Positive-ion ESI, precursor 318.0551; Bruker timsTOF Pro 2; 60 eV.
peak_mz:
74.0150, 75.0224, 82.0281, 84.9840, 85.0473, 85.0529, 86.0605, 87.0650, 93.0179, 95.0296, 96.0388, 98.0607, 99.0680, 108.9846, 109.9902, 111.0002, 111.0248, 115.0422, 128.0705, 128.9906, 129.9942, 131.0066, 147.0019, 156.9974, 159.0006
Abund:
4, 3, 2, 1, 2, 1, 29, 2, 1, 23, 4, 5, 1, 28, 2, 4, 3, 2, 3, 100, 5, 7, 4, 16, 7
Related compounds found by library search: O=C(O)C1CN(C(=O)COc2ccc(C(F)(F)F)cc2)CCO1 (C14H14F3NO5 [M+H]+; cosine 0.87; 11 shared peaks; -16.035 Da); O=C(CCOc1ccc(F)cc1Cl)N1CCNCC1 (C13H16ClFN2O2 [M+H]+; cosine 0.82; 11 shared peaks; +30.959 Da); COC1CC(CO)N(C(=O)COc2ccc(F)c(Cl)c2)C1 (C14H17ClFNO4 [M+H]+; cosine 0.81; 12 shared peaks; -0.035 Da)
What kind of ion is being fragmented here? [M+H]+
MONOISOTOPIC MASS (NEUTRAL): 317.0466
Formula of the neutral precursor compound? C13H13ClFNO5
Which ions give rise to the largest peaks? 159.0006 C7H5ClFO+; 131.0066 C6H5ClF+; 128.9906 C6H3ClF+; 95.0296 C6H4F+; 86.0605 C4H8NO+
Lost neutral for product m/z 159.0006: C6H9NO4
Structural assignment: O=C(O)C1CN(C(=O)COc2ccc(F)c(Cl)c2)CCO1
Name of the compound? 4-[2-(3-chloro-4-fluorophenoxy)acetyl]morpholine-2-carboxylic acid
